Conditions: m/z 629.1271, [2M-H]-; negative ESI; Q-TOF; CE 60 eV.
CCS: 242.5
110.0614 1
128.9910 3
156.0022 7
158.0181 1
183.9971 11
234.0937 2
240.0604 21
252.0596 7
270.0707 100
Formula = C14H15ClFNO4
Fragments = 270.0707 C13H14ClFNO2-, 252.0596 C13H12ClFNO-, 183.9971 C8H4ClFNO-, 156.0022 C7H4ClFN-, 128.9910 C6H3ClF-
Smiles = O=C(NC(C(=O)O)c1ccc(Cl)c(F)c1)C1CCOCC1
